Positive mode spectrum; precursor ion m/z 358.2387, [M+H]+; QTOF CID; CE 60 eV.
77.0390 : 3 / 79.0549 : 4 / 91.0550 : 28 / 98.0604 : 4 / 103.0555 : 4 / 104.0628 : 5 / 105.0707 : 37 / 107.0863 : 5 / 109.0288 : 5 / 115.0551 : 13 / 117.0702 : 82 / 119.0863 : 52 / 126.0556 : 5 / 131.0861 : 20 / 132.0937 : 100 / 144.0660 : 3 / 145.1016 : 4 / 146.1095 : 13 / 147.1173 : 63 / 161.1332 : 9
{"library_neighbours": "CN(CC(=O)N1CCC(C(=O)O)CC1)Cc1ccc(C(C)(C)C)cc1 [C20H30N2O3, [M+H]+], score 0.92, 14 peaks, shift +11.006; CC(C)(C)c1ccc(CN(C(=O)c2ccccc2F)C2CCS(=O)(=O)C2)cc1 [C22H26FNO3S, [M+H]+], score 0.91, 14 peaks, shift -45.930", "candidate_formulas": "C22H31NO3 (+2.9 ppm), C16H32N5O2P (+5.8 ppm), C15H28FN7O2 (+7.2 ppm); 20 CHNOPSFCl formulas within 10 ppm", "formula": "C22H31NO3", "smiles": "c1(C(C)(C)C)ccc(CC2(C)CCCN2C(=O)CC2COC(=O)C2)cc1"}
